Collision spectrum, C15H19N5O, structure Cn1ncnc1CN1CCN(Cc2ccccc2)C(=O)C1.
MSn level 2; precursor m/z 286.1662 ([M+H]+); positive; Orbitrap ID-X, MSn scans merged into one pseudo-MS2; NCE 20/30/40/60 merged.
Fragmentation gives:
51.0229 7 C4H3+
65.0385 14
72.0807 16 C4H10N+
79.0541 13 C6H7+
91.0541 100 C7H7+
103.0541 15 C8H7+
105.0698 47 C8H9+
132.0808 36 C9H10N+
175.1230 76 C11H15N2+
203.1177 52 C12H15N2O+
258.1712 17 C14H20N5+
286.1664 18 C15H20N5O+
